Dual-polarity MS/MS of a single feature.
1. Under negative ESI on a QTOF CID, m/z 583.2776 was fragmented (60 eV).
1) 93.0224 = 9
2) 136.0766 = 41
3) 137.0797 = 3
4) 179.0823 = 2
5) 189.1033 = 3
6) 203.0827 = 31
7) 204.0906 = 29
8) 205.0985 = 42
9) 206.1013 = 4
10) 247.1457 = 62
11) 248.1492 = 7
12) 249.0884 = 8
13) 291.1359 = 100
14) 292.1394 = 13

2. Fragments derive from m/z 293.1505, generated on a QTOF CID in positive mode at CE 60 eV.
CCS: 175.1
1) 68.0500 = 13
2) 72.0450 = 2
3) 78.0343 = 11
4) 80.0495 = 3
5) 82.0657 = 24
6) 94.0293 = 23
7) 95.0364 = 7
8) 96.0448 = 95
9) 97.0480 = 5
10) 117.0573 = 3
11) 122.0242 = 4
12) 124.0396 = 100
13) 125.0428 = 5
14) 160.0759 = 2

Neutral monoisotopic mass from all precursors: 292.1424 from 583.2776 as [2M-H]-; 292.1432 from 293.1505 as [M+H]+.
FORMULA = C15H20N2O4
FRAGMENTS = from the [M+H]+ precursor, 124.0396 C6H6NO2+; 96.0448 C5H6NO+; 94.0293 C5H4NO+; 82.0657 C5H8N+; 68.0500 C4H6N+
SMILES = CC(C)Oc1cncc(C(=O)N2CCC(C(=O)O)CC2)c1
